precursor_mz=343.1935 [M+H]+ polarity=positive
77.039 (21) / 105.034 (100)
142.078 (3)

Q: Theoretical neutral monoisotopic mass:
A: 342.1856
Q: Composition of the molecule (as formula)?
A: C19H23FN4O
Q: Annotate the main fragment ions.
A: 105.034 C7H5O+, 77.039 C6H5+
Q: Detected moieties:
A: amide, benzene ring, piperidine, pyrimidine, aryl fluoride
Q: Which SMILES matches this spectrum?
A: CCc1ncnc(NCC2CCN(C(=O)c3ccccc3)CC2)c1F
Q: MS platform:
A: Bruker timsTOF Pro 2
Q: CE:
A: 40 eV
Q: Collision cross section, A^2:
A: 182.1
